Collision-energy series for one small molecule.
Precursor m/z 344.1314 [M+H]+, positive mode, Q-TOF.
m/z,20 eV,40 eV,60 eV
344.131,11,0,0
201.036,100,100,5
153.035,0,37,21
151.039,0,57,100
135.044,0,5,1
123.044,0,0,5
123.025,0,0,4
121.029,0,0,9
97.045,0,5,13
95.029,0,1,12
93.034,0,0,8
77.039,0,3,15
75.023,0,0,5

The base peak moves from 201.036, C9H7F2O3+, at the lowest energy to 151.039, C8H7O3+, at the highest.
Which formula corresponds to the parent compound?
C16H19F2NO5
Name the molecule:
1-{[6-(difluoromethoxy)-1,3-dioxaindan-5-yl]methyl}-5-methylpiperidine-3-carboxylic acid
Output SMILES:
CC1CC(C(=O)O)CN(Cc2cc3c(cc2OC(F)F)OCO3)C1
